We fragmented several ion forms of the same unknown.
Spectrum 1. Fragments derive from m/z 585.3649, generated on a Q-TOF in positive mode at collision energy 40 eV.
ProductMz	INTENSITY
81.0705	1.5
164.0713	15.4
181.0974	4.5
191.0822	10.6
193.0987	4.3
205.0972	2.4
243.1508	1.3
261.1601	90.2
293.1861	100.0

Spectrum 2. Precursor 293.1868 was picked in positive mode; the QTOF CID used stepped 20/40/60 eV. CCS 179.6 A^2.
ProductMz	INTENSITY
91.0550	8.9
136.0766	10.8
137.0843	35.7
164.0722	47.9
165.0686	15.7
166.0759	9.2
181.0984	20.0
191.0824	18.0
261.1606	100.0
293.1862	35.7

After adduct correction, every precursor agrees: 292.1788 from 585.3649 as [2M+H]+, 292.1795 from 293.1868 as [M+H]+.
Formula: C16H24N2O3
Fragments: from the [M+H]+ precursor, 261.1606 C15H21N2O2+; 191.0824 C10H11N2O2+; 181.0984 C9H13N2O2+; 164.0722 C9H10NO2+; 137.0843 C8H11NO+
Smiles: COC(C)(CNC(=O)c1cc(O)nc(C(C)C)c1)C1CC1
